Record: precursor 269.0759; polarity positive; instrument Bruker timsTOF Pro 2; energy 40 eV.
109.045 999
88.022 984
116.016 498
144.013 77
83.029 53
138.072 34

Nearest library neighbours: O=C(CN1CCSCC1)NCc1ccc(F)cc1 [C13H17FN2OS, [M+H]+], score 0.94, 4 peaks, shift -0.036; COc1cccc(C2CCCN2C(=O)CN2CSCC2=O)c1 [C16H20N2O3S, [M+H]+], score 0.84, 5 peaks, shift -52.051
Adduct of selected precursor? [M+H]+
Provide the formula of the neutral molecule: C12H13FN2O2S
Assigned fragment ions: 144.013 C5H6NO2S+; 138.072 C8H9FN+; 116.016 C4H6NOS+; 109.045 C7H6F+; 88.022 C3H6NS+
Signature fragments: 109.045 = fluorobenzyl
Write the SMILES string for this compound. c1(F)cccc(CNC(=O)CN2CSCC2=O)c1
